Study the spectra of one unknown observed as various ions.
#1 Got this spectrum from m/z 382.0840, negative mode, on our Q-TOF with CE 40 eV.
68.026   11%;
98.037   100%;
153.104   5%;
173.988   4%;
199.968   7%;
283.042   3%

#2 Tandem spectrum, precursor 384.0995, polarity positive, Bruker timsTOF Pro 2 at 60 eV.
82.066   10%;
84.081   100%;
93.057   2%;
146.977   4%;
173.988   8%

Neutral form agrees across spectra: 383.0913 from 382.0840 as [M-H]-; 383.0922 from 384.0995 as [M+H]+.
FORMULA: C16H19Cl2N5O2
FRAGMENTS: from the [M-H]- precursor, 199.968 C8H4Cl2NO-; 173.988 C7H6Cl2N-; 153.104 C8H13N2O-; 98.037 C3H4N3O-; 68.026 C2H2N3-
SMILES: Cc1cc(Cl)c(NC(=O)N2CCCC(n3cc(CO)nn3)C2)cc1Cl
